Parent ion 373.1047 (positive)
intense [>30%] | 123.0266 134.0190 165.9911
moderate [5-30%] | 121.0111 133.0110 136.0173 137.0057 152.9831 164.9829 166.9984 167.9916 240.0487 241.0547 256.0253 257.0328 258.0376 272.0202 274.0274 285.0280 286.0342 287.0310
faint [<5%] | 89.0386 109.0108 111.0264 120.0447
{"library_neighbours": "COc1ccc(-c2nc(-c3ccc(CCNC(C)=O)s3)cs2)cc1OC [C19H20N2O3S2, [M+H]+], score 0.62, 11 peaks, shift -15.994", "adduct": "[M+H]+", "candidate_formulas": "C10H22FN6O2PS2 (+1.9 ppm), C19H20N2O2S2 (+2.2 ppm), C16H13FN6O4 (-2.2 ppm), C16H16N6O3S (-8.2 ppm), C9H21F4N4O3PS (-9.1 ppm); 149 CHNOPSFCl formulas within 10 ppm", "formula": "C19H20N2O2S2", "fragments": "286.0342 C15H12NOS2+; 285.0280 C15H11NOS2+; 272.0202 C14H10NOS2+; 256.0253 C14H10NS2+; 167.9916 C10H2NS+; 164.9829 C8H5S2+; 137.0057 C7H5OS+; 111.0264 C6H7S+", "smiles": "CCOc1ccccc1-c1nc(-c2ccc(CCNC(C)=O)s2)cs1", "instrument": "Bruker timsTOF Pro 2", "collision_energy": "60 eV", "ccs": "183.6"}
